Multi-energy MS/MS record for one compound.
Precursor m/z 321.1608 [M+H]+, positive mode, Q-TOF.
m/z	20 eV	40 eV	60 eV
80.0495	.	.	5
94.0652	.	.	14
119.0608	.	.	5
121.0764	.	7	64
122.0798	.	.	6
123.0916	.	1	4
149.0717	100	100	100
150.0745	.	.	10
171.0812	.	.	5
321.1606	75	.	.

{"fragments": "149.0717 C8H9N2O+; 121.0764 C7H9N2+; 94.0652 C6H8N+", "formula": "C20H20N2O2", "smiles": "c1cnc(C)c(NC(=O)Cc2coc3cc4c(cc23)CCC4)c1C"}
